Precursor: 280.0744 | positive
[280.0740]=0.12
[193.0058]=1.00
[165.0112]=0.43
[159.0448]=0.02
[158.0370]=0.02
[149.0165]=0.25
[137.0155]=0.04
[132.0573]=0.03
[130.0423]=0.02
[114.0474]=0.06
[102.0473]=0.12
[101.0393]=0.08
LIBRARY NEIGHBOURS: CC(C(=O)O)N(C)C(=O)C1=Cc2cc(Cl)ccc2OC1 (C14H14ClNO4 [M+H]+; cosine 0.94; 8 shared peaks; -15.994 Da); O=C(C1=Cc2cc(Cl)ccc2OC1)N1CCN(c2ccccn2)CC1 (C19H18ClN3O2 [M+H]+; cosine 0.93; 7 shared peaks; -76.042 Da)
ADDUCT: [M+H]+
CANDIDATE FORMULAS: C7H14ClN7OS (+0.8 ppm), C14H14ClNO3 (+3.2 ppm), C13H14NO4P (+3.9 ppm), C10H12F3N3OS (+6.5 ppm); 40 CHNOPSFCl formulas within 10 ppm
FORMULA: C14H14ClNO3
SMILES: c1cc2c(cc1Cl)C=C(C(=O)N1CCOCC1)CO2
NAME: 4-(6-chloro-2H-chromene-3-carbonyl)morpholine
INSTRUMENT: Bruker timsTOF Pro 2
COLLISION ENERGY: stepped 20/40/60 eV
